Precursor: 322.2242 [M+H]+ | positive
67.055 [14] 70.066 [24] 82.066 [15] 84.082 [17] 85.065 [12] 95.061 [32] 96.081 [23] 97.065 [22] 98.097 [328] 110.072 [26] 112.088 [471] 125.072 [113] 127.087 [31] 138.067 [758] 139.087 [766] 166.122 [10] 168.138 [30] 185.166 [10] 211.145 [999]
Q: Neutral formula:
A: C16H27N5O2
Q: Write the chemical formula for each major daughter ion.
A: 211.145 C11H19N2O2+, 139.087 C7H11N2O+, 138.067 C6H8N3O+, 112.088 C5H10N3+, 98.097 C6H12N+
Q: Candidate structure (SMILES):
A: Cc1cc(NC(=O)NC2CCN(CC3CCOC3)CC2)n(C)n1
Q: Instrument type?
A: Bruker timsTOF Pro 2
Q: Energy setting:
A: 40 eV
Q: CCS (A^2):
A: 183.6
